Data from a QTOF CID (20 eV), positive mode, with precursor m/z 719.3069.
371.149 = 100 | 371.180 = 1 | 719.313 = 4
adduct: [2M+Na]+
neutral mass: 348.1586
formula: C20H20N4O2
precursor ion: C40H40N8NaO4+
fragments: 371.149 C20H20N4NaO2+
